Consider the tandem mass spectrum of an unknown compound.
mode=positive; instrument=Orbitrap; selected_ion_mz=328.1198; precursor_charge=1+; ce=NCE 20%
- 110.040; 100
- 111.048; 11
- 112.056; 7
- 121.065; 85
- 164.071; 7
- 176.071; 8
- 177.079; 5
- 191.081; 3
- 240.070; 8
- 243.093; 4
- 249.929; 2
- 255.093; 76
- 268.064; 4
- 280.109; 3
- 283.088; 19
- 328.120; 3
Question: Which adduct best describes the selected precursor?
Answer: [M+H]+
Question: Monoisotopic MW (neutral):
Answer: 327.1132
Question: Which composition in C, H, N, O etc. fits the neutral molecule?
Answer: C16H14FN5O2
Question: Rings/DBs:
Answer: 12
Question: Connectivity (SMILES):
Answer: COc1cccc(CNC(=O)c2nnn(-c3ccc(F)cc3)n2)c1
